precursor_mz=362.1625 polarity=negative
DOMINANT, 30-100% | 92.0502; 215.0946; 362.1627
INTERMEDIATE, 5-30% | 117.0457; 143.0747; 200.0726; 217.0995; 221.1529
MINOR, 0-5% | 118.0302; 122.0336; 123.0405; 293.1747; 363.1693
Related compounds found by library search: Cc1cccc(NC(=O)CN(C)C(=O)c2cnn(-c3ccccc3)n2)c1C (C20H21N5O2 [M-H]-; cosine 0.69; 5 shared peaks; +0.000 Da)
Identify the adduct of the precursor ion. [M-H]-
Determine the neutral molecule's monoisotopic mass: 363.1695
Candidate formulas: C20H21N5O2 (+0.7 ppm), C14H27Cl2N7 (-2.0 ppm), C19H26ClN3O2 (-4.3 ppm), C11H28Cl2FN7O (-5.1 ppm); 55 CHNOPSFCl formulas within 10 ppm
What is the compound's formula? C20H21N5O2
Structure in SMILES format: CCc1ccccc1NC(=O)CN(C)C(=O)c1cnn(-c2ccccc2)n1
Compound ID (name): N-(2-ethylphenyl)-2-[N-methyl-1-(2-phenyl-2H-1,2,3-triazol-4-yl)formamido]acetamide
Instrument: Bruker timsTOF Pro 2
Collision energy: 20/40/60 eV combined
CCS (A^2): 197.1
